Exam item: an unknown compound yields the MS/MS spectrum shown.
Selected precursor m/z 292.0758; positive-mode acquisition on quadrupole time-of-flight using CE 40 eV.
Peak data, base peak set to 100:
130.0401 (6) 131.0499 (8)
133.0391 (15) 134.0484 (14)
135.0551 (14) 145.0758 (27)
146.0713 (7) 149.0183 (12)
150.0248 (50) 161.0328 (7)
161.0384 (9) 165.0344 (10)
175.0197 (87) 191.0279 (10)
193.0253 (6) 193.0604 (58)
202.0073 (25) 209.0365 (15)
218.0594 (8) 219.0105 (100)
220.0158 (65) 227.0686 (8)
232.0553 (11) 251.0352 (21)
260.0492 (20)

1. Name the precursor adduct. [M+H]+
2. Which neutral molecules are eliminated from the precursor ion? CH4O (methanol) to 260.0492
3. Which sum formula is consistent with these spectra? C13H13N3O3S
4. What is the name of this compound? methyl 7-methyl-4-oxo-2-(prop-2-en-1-ylsulfanyl)-3H,4H-pyrido[2,3-d]pyrimidine-5-carboxylate
5. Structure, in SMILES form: C=CCSc1nc2nc(C)cc(C(=O)OC)c2c(=O)[nH]1
